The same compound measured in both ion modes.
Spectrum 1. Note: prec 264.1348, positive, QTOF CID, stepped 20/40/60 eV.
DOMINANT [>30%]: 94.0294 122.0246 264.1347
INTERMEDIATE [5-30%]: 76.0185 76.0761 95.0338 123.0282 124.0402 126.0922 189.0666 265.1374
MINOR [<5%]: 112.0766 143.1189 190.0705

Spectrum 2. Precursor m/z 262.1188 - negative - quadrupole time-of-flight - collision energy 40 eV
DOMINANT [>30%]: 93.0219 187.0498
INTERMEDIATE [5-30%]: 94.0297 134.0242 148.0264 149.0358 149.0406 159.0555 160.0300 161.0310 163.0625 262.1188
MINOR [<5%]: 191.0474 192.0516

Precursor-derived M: 263.1275 from 264.1348 as [M+H]+, 263.1261 from 262.1188 as [M-H]-.
{"formula": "C13H17N3O3", "fragments": "from the [M-H]- precursor, 187.0498 C10H7N2O2-, 163.0625 C9H9NO2-, 149.0358 C7H5N2O2-, 94.0297 C5H4NO-, 93.0219 C5H3NO-", "smiles": "CN1CCOC2CN(C(=O)c3cncc(O)c3)CC21"}
